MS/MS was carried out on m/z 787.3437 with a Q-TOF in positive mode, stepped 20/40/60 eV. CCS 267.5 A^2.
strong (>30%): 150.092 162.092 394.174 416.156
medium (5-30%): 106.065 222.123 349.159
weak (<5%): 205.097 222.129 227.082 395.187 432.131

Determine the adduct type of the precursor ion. [2M+H]+. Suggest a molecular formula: C20H22F3N3O2. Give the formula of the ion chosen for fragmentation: C40H45F6N6O4+. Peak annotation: 394.174 C20H23F3N3O2+, 222.123 C11H16N3O2+, 162.092 C10H12NO+, 106.065 C7H8N+. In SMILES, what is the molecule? CCNC(=O)c1ccc(CNC(=O)NC(C)c2ccc(C(F)(F)F)cc2)cc1. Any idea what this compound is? N-ethyl-4-[({[(1R)-1-[4-(trifluoromethyl)phenyl]ethyl]carbamoyl}amino)methyl]benzamide.
